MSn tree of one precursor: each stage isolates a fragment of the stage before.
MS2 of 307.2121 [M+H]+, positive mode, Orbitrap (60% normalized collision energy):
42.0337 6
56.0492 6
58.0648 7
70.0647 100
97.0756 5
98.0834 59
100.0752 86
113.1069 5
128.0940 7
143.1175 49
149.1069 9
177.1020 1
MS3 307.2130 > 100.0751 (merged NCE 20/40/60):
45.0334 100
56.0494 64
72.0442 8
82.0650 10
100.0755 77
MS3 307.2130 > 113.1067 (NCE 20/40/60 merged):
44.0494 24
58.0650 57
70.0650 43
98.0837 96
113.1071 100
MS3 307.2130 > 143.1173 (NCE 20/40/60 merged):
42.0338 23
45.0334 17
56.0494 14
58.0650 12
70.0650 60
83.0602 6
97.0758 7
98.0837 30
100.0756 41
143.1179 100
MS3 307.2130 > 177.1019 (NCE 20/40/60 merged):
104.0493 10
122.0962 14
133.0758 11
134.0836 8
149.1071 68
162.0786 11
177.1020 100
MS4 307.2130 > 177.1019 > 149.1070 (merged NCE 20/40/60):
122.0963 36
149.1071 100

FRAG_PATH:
C16H27N4O2+ -(C11H17N3O)-> C5H10NO+
C16H27N4O2+ -(C10H14N2O2)-> C6H13N2+
C16H27N4O2+ -(C9H12N2O)-> C7H15N2O+
C16H27N4O2+ -(C6H14N2O)-> C10H13N2O+ -(CO)-> C9H13N2+
- Write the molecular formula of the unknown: C16H26N4O2
- Report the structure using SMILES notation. CN(C)c1ccc(NC(=O)CN2CCN(CCO)CC2)cc1
